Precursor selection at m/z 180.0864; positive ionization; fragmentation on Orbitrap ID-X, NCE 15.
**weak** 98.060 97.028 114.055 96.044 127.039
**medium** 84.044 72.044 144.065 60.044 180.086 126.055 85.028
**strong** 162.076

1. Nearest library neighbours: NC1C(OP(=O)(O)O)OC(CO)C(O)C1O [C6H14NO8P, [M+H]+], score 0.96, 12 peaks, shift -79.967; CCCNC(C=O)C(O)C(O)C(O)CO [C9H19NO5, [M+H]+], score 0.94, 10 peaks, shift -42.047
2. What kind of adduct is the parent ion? [M+H]+
3. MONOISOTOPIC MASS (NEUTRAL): 179.0794
4. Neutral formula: C6H13NO5
5. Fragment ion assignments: 162.076 C6H12NO4+, 144.065 C6H10NO3+, 84.044 C4H6NO+, 72.044 C3H6NO+, 60.044 C2H6NO+
6. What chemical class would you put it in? Organic oxygen compounds > Organooxygen compounds > Carbohydrates and carbohydrate conjugates
7. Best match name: 2-Amino-2-deoxymannose
8. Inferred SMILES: NC(C=O)C(O)C(O)C(O)CO
